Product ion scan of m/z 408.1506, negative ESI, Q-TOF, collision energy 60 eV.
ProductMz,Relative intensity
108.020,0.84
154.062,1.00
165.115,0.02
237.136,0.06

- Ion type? [M+HCOO]-
- Which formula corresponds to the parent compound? C14H20F3N5O3
- Structural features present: ester, urea, piperidine, pyrazole, trifluoromethyl
- What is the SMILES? CCOC(=O)c1c[nH]n(C2CCN(C(=O)NCC(F)(F)F)CC2)c1=N
